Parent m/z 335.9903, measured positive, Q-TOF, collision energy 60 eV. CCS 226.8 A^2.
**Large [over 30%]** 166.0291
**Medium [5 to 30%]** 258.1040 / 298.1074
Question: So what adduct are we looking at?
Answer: [M+H]+
Question: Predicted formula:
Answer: C11H14BrNO4S
Question: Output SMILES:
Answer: Cc1ccc(Br)cc1S(=O)(=O)NCC(C)C(=O)O
